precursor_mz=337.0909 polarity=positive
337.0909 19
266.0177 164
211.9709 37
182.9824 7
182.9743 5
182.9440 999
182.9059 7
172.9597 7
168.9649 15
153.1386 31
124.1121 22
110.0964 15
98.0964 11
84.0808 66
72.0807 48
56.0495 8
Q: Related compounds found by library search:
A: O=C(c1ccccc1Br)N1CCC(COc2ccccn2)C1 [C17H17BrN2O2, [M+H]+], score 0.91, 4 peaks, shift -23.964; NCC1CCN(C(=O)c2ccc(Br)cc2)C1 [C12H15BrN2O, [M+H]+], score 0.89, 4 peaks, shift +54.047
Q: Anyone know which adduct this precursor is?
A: [M+H]+
Q: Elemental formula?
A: C16H21BrN2O
Q: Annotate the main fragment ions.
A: 266.0177 C12H13BrNO+, 211.9709 C8H7BrNO+, 182.9440 C7H4BrO+, 153.1386 C9H17N2+, 84.0808 C5H10N+, 72.0807 C4H10N+
Q: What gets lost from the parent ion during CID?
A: C4H9N (pyrrolidine) to 266.0177
Q: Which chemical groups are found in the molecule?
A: amide; tertiary amine; benzene ring; piperidine; pyrrolidine; aryl bromide
Q: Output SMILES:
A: O=C(c1cccc(Br)c1)N1CCC(N2CCCC2)CC1
Q: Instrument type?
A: Orbitrap ID-X
Q: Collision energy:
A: NCE 45%
